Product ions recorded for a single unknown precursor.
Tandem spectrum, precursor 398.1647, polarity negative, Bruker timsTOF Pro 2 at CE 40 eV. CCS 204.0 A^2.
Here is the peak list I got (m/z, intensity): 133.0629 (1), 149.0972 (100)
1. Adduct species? [M+HCOO]-
2. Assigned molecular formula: C18H27NO4S
3. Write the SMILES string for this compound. CC(C)(C)c1ccc(OCCNC(=O)CC2CCS(=O)(=O)C2)cc1
